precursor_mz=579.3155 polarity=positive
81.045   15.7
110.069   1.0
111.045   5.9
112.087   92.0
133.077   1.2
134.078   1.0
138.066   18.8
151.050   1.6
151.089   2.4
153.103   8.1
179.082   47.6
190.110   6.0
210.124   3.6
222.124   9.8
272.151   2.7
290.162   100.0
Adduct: [2M+H]+
Neutral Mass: 289.1539
Formula: C14H19N5O2
Smiles: CN(Cc1cc[nH]n1)C(=O)C1CCCOC1c1cn[nH]c1
Instrument: Bruker timsTOF Pro 2
Collision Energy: 40 eV
Ccs: 225.1
